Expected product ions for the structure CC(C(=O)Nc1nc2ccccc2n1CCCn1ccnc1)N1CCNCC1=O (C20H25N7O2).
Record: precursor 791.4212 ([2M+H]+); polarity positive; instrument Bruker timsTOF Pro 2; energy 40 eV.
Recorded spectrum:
174.1002 4
396.2152 100
CCS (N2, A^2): 266.3
